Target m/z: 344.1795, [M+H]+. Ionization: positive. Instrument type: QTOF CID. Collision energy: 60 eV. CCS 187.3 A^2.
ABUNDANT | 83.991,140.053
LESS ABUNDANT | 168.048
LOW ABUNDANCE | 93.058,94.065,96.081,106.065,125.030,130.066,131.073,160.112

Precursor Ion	C19H26N3OS+
Formula	C19H25N3OS
Groups	amide, pyridine, piperidine, thiazole
Smiles	CC(C)(C)c1ncc(C(=O)N2CCC(Cc3ccccn3)CC2)s1
